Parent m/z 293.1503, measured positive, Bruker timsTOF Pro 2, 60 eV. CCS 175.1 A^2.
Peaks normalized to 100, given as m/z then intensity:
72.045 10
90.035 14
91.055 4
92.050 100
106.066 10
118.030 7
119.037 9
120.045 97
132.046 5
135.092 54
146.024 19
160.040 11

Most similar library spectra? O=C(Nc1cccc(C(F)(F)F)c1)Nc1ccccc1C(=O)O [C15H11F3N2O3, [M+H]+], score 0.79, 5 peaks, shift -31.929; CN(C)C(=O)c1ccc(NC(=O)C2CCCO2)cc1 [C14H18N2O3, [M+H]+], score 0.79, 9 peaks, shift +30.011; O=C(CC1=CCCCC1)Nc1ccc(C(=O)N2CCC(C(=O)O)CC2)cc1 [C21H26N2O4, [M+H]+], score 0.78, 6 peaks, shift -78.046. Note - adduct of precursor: [M+H]+. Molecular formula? C15H20N2O4. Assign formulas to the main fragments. 135.092 C8H11N2+, 120.045 C7H6NO+, 92.050 C6H6N+. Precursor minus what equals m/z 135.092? C7H10O4. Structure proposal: CN(C)C(=O)c1ccc(NC(=O)CC(C)(C)C(=O)O)cc1.
